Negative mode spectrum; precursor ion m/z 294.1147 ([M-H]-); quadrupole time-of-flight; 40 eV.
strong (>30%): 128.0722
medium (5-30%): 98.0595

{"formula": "C15H18FNO4", "fragments": "128.0722 C6H10NO2-, 98.0595 C5H8NO-", "smiles": "O=C(NCC(C(=O)O)c1ccc(F)cc1)C1CCOCC1", "name": "2-(4-fluorophenyl)-3-[(oxan-4-yl)formamido]propanoic acid"}
